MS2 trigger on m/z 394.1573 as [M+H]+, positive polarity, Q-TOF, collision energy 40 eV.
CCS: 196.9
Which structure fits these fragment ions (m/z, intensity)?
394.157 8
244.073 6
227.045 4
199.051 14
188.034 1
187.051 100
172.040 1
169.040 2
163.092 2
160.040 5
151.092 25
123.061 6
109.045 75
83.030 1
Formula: C22H20FN3O3
Smiles: CC(C)C(NC(=O)Cn1cnc2c(oc3ccccc32)c1=O)c1ccc(F)cc1
